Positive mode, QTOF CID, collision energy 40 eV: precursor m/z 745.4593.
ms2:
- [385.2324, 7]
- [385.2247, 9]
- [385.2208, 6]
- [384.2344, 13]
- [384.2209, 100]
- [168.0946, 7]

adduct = [2M+Na]+
formula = C20H31N3O3
smiles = O=C(NCc1ccccc1N1CCCCC1)N1CCCC(OCCO)C1
